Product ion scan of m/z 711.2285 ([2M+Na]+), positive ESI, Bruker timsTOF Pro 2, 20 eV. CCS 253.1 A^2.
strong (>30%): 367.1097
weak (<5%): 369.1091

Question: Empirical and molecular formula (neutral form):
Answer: C18H20N2O3S
